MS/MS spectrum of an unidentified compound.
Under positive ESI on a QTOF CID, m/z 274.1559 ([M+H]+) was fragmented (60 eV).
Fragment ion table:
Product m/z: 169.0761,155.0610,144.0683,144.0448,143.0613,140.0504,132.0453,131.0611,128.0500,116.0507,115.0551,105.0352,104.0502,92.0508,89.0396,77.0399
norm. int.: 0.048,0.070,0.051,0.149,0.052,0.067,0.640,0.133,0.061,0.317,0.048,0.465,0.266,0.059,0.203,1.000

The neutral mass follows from [M+H]+ as 274.1559 - 1.0073 = 273.1486 Da.
A 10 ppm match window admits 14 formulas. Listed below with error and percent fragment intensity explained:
C8H19N9S +0.8 ppm, 55%
C15H19N3O2 +3.3 ppm, 87%
C10H20ClN7 +6.4 ppm, 64%
C8H16FN9O +8.9 ppm, 66%
Result: C15H19N3O2 explains the most MS/MS signal at +3.3 ppm, RDBE 8.
Formulas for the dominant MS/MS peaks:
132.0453 C8H6NO+, loss of C7H14N2O
116.0507 C8H6N+, loss of C7H14N2O2
105.0352 C7H5O+, loss of C8H15N3O; benzoyl
104.0502 C7H6N+, loss of C8H14N2O2
77.0399 C6H5+, loss of C9H15N3O2; phenyl
Formula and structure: C15H19N3O2; Cc1cc(CNc2ccccc2C(=O)NC(C)C)no1
